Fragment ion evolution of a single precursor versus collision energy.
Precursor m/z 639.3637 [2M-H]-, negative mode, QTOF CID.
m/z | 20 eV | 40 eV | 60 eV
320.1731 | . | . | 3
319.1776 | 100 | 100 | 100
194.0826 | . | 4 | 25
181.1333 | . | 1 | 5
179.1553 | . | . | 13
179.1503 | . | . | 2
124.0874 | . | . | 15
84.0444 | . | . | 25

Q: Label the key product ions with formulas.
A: 319.1776 C16H23N4O3-; 194.0826 C10H12NO3-; 124.0874 C6H10N3-; 84.0444 C4H6NO-
Q: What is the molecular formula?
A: C16H24N4O3
Q: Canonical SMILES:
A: CC(C)(C)c1cn(C2CC(C(=O)O)CC2NC(=O)C2CC2)nn1
